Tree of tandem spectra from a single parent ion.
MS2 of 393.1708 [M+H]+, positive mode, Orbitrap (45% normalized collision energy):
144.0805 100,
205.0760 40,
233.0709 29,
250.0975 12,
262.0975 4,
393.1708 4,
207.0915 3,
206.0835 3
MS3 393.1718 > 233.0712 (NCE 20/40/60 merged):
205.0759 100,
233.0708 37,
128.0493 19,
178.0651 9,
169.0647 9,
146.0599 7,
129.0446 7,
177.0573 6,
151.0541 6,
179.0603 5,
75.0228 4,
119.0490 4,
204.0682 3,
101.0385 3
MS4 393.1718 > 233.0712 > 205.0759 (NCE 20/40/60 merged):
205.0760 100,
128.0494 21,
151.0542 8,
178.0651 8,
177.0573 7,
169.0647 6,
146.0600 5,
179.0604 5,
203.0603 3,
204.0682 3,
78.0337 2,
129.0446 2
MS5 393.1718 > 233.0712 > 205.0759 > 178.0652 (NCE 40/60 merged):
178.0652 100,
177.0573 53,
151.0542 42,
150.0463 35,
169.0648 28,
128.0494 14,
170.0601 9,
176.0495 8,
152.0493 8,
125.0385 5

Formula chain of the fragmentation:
C25H21N4O+ -(C10H12N2)-> C15H9N2O+ -(CO)-> C14H9N2+ -(CHN)-> C13H8N+
1. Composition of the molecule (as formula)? C25H20N4O
2. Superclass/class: Quinolines and derivatives / Quinoline carboxamides
3. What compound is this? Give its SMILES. O=C(NCCc1c[nH]c2ccccc12)c1cc(-c2cccnc2)nc2ccccc12
